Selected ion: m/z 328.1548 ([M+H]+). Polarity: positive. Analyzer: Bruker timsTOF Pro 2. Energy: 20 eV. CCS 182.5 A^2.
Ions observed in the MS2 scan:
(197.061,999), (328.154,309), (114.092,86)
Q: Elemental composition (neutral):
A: C19H21NO4
Q: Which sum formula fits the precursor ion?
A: C19H22NO4+
Q: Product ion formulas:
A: 197.061 C13H9O2+, 114.092 C6H12NO+
Q: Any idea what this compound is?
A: [(2S,4R)-4-methoxy-1-(4-phenoxybenzoyl)pyrrolidin-2-yl]methanol
Q: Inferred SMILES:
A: COC1CC(CO)N(C(=O)c2ccc(Oc3ccccc3)cc2)C1
